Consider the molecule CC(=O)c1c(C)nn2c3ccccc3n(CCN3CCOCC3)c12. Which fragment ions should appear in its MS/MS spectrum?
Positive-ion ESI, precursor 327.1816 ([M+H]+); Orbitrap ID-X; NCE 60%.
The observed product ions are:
114.0913 ... 100 = C6H12NO+
198.1026 ... 27 = C12H12N3+
240.1131 ... 24 = C14H14N3O+
157.0760 ... 21
70.0650 ... 14 = C4H8N+
112.0756 ... 7 = C6H10NO+
84.0807 ... 7 = C5H10N+
181.0761 ... 5 = C12H9N2+
